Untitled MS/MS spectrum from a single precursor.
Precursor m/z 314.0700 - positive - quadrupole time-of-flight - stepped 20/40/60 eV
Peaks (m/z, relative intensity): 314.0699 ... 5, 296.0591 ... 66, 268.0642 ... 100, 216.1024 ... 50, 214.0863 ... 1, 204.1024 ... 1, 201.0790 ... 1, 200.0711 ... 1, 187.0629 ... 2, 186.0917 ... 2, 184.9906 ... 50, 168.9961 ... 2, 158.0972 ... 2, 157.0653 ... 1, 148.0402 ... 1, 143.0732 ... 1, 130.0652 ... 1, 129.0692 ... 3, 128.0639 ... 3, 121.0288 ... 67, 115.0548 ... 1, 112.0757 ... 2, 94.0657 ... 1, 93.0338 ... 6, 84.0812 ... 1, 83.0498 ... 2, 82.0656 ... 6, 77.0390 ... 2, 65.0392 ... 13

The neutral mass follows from [M+H]+ as 314.0700 - 1.0073 = 313.0627 Da.
63 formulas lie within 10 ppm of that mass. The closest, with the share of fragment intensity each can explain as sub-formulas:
C11H9F2N5O4 +1.5 ppm, 66%
C13H15NO6S +2.3 ppm, 93%
C7H14ClFN7O2P +2.6 ppm, 86%
C16H12ClN3O2 +2.9 ppm, 80%
C15H12N3O3P +3.5 ppm, 84%
Formula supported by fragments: C13H15NO6S, +2.3 ppm, RDBE 7.
Interpreting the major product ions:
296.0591 C13H14NO5S+, loss of water (H2O)
268.0642 C12H14NO4S+, loss of formic acid (or H2O + CO) (CH2O2)
184.9906 C7H5O4S+, loss of C6H11NO2
121.0288 C7H5O2+, loss of C6H11NO4S
93.0338 C6H5O+, loss of C7H11NO5S
82.0656 C5H8N+, loss of C8H8O6S
65.0392 C5H5+, loss of C8H11NO6S
Explained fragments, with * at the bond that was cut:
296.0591 *C(=O)C1CN(S(=O)(=O)c2cccc3c2OCO3)CC1C
268.0642 *C1CN(S(=O)(=O)c2cccc3c2OCO3)CC1C
184.9906 *S(=O)(=O)c1cccc2c1OCO2
121.0288 *c1cccc2c1OCO2
The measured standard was rac-(3R,4R)-1-(1,3-dioxaindane-4-sulfonyl)-4-methylpyrrolidine-3-carboxylic acid (C13H15NO6S), SMILES CC1CN(S(=O)(=O)c2cccc3c2OCO3)CC1C(=O)O.
A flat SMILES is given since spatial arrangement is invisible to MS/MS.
